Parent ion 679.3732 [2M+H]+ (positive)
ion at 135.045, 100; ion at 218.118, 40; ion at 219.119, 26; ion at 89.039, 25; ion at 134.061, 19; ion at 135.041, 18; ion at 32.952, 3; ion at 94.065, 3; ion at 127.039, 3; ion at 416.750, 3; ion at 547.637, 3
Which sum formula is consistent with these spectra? C21H25NO3. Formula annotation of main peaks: 218.118 C13H16NO2+, 135.045 C8H7O2+, 89.039 C7H5+. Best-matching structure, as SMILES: Cc1cccc(C)c1OC1CCN(C(=O)c2cccc(CO)c2)CC1. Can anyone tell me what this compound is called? {3-[4-(2,6-dimethylphenoxy)piperidine-1-carbonyl]phenyl}methanol. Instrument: Bruker timsTOF Pro 2. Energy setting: 60 eV. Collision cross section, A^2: 273.9.
